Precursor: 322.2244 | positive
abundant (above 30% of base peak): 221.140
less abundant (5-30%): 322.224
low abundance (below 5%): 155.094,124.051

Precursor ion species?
[M+H]+
Candidate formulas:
C16H27N5O2 (+2.0 ppm), C14H32N3O3P (-3.1 ppm), C15H32ClN3O2 (-3.7 ppm), C11H28ClN9 (+4.7 ppm), C15H31NO6 (+6.2 ppm); 10 CHNOPSFCl formulas within 10 ppm
Give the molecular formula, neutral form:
C16H27N5O2
Top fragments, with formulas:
221.140 C11H17N4O+
Inferred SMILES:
CCn1ncc(C(=O)N(C)C2CCCC2N2CCC(OC)C2)n1
Record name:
2-ethyl-N-[(1R,2S)-2-(3-methoxypyrrolidin-1-yl)cyclopentyl]-N-methyl-2H-1,2,3-triazole-4-carboxamide
Which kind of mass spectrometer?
Bruker timsTOF Pro 2
Energy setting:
20 eV
Collision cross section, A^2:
178.4
